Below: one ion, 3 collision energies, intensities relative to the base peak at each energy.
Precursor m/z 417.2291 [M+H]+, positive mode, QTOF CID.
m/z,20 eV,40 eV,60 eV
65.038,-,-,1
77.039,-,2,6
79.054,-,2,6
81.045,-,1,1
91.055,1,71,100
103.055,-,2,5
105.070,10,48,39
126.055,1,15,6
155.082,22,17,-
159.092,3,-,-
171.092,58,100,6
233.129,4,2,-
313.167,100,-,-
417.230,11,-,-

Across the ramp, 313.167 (C17H21N4O2+) is the base peak at the low end and 91.055 (C7H7+) at the high end.
Which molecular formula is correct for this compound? C25H28N4O2. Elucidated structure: CC(c1ccccc1)N1CC(C(=O)N(C)Cc2cnn(Cc3ccccc3)c2)CC1=O.
